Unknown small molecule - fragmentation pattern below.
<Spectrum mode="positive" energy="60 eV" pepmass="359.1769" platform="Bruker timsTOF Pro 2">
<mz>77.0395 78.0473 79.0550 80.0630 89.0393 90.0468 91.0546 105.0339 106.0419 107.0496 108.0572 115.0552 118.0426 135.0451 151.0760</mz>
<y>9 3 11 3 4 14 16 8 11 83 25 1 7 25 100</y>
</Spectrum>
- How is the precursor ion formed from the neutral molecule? [M+H]+
- Neutral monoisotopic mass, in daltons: 358.1693
- Annotated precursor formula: C20H24FN2O3+
- Formula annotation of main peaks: 108.0572 C7H8O+, 107.0496 C7H7O+, 105.0339 C7H5O+, 91.0546 C7H7+, 90.0468 C7H6+
- Peak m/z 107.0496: C7H7O+
- What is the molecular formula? C20H23FN2O3
- Connectivity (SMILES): COc1ccc(CN(C)C(=O)NC2CC2c2ccc(F)cc2)cc1OC
